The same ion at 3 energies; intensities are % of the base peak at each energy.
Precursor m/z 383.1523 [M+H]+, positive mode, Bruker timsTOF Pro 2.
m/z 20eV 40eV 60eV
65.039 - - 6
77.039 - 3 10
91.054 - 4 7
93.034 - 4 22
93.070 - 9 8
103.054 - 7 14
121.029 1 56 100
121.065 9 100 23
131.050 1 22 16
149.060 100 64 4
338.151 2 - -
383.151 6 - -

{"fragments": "131.050 C9H7O+, 121.065 C8H9O+, 121.029 C7H5O2+, 103.054 C8H7+, 93.034 C6H5O+", "formula": "C20H19FN4O3", "smiles": "CCOc1ccccc1C(=O)N1CCCC1c1nc(-c2ccc(F)cn2)no1", "name": "2-{5-[1-(2-ethoxybenzoyl)pyrrolidin-2-yl]-1,2,4-oxadiazol-3-yl}-5-fluoropyridine"}
